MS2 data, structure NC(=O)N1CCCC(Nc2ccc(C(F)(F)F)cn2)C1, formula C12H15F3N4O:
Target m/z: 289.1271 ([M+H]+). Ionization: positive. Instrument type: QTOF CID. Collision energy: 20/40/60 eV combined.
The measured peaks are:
# BIG PEAKS
175.0489; 201.0644; 229.0959; 246.1224; 272.1019
# MID-SIZE PEAKS
146.0223; 187.0491; 289.1284
# SMALL PEAKS
126.0161; 131.0618; 132.0693; 163.0490; 164.0338; 173.0333; 181.0582; 199.0492; 200.0581
CCS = 158.2
